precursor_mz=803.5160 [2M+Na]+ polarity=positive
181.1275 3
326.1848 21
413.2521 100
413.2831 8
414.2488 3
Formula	C21H34N4O3
Fragments	413.2521 C21H34N4NaO3+; 326.1848 C17H25N3NaO2+
Smiles	Cc1cccc(NC(=O)CN(C)CC(=O)NCC(C)(C)N2CCOCC2)c1C
Instrument	Bruker timsTOF Pro 2
Collision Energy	60 eV
Ccs	293.0
